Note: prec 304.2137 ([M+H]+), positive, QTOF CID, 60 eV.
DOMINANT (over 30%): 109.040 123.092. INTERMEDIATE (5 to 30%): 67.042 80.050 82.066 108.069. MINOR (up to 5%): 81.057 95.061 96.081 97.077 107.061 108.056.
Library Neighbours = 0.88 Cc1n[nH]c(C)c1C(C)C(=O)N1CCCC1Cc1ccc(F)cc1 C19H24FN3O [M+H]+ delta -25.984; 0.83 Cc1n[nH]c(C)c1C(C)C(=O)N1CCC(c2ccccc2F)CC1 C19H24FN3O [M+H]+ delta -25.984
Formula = C16H25N5O
Rdbe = 7
Groups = amide, pyrazole
Smiles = c1c(C(=O)NCCc2c(C)n[nH]c2C)nn(C(C)(C)C)c1C
